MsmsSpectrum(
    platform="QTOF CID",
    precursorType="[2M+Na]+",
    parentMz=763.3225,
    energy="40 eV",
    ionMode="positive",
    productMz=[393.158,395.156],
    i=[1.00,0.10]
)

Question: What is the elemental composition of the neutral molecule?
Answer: C16H26N4O4S
